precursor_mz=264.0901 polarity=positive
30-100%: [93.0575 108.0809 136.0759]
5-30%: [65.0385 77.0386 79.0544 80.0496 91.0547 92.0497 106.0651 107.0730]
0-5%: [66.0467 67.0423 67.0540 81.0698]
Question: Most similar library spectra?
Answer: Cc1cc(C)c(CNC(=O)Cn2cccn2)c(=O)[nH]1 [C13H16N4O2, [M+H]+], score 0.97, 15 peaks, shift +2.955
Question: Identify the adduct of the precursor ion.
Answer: [M+H]+
Question: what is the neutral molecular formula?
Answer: C13H14ClN3O
Question: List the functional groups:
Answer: pyridine; aryl chloride
Question: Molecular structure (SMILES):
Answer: Cc1cc(C)c(CNc2ccc(Cl)cn2)c(=O)[nH]1
Question: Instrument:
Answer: Bruker timsTOF Pro 2
Question: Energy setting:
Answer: 60 eV
Question: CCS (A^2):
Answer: 156.3
